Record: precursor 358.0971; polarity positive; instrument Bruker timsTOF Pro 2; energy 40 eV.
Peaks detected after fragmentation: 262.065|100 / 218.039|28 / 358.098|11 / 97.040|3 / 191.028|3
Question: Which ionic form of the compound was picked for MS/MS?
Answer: [M+H]+
Question: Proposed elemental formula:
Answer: C16H15N5O3S
Question: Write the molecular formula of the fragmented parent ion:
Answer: C16H16N5O3S+
Question: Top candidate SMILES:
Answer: O=C(Nc1ccc2nc(N3CCOCC3)sc2c1)c1ccc(=O)[nH]n1
Question: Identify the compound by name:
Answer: N-[2-(morpholin-4-yl)-1,3-benzothiazol-6-yl]-6-oxo-1,6-dihydropyridazine-3-carboxamide
